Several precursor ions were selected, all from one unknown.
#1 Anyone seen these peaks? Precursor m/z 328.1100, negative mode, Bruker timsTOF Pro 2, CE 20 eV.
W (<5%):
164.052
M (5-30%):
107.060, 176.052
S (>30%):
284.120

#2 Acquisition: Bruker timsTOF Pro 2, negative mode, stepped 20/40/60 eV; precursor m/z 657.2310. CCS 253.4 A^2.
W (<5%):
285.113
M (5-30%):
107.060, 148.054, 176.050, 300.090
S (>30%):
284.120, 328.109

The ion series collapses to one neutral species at 329.1173 from 328.1100 as [M-H]-, 329.1191 from 657.2310 as [2M-H]-.
Question: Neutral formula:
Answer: C17H16FN3O3
Question: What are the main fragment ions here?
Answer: from the [M-H]- precursor, 284.120 C16H15FN3O-; 176.052 C10H7FNO-; 107.060 C6H7N2-
Question: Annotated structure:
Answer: Cc1ncc(C(=O)N2CCc3cc(F)c(C(=O)O)cc3C2)c(C)n1
